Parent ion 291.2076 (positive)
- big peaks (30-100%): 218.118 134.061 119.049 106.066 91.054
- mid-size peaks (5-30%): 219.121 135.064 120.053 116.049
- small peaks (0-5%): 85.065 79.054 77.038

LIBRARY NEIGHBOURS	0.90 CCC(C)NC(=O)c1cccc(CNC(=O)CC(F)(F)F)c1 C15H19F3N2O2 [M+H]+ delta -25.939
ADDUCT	[M+H]+
NEUTRAL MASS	290.1994
FORMULA	C17H26N2O2
FRAGMENTS	218.118 C13H16NO2+, 134.061 C8H8NO+, 119.049 C8H7O+
SMILES	CCC(C)NC(=O)c1cccc(CNC(=O)CC(C)C)c1
NAME	N-(butan-2-yl)-3-[(3-methylbutanamido)methyl]benzamide
INSTRUMENT	Bruker timsTOF Pro 2
COLLISION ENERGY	40 eV
CCS	174.1
